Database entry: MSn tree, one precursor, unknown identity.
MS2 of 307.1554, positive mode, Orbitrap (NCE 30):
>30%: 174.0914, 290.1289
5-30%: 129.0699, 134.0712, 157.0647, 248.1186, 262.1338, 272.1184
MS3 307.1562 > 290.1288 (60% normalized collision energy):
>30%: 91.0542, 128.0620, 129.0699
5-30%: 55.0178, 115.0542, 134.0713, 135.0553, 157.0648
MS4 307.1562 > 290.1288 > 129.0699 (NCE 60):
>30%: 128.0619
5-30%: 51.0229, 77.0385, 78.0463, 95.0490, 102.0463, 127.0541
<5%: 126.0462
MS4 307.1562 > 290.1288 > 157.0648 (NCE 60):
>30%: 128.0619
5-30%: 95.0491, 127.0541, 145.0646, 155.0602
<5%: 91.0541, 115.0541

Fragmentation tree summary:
C18H19N4O+ -(H3N)-> C18H16N3O+ -(C8H7N3O)-> C10H9+
C18H19N4O+ -(H3N)-> C18H16N3O+ -(C7H7N3)-> C11H9O+
1. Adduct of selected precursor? [M+H]+
2. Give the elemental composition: C18H18N4O
3. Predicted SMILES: O=C1CCC(Nc2cc(C)c(C#N)cn2)C(c2ccccc2)N1
4. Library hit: rac-4-methyl-6-{[(2R,3S)-6-oxo-2-phenylpiperidin-3-yl]amino}pyridine-3-carbonitrile
